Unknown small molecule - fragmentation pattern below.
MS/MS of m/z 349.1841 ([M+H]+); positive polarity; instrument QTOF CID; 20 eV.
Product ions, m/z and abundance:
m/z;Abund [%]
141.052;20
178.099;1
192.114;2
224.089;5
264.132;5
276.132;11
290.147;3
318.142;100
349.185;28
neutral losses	CH5N (methylamine) to 318.142
formula	C18H22F2N4O
smiles	CN1C(=O)CCC(NCCc2ccc(F)cc2F)C1c1ccnn1C
